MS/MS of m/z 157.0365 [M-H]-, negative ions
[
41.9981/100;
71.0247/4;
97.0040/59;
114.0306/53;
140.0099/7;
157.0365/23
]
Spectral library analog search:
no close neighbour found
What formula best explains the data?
C4H6N4O3
Main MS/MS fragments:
140.0099 C4H2N3O3-; 114.0306 C3H4N3O2-; 97.0040 C3HN2O2-; 71.0247 C2H3N2O-; 41.9981 CNO-
Parent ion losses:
H3N (ammonia) to 140.0099, CHNO (isocyanic acid) to 114.0306
Key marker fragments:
41.9981 = cyanate
NP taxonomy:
Alkaloids > Pseudoalkaloids
What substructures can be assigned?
imide; urea
Resolved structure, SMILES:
O=C1NC(=O)NC1NC(N)=O
What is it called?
allantoin
What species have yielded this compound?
Aristolochia mollissima, Aristolochia kaempferi, Solanum lycopersicum and others
Which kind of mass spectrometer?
Orbitrap ID-X
Collision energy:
NCE 15%
